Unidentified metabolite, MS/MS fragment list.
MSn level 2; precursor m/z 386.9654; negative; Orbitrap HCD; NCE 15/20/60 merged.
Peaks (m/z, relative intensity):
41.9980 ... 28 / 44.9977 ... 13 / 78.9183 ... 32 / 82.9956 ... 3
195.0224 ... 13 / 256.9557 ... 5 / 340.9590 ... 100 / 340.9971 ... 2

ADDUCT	[M+HCOO]-
NEUTRAL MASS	341.9674
PRECURSOR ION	C13H12BrN2O5S-
FRAGMENTS	340.9590 C12H10BrN2O3S-; 78.9183 Br-; 41.9980 CNO-
NEUTRAL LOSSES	CH2O2 (formic acid from the adduct) to 340.9590
DIAGNOSTIC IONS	78.9183 = bromide; 41.9980 = cyanate
FORMULA	C12H11BrN2O3S
RDBE	8
GROUPS	amide; furan; thiophene; aryl bromide
SMILES	o1c(Br)ccc1C(=O)NCCNC(=O)c1cccs1
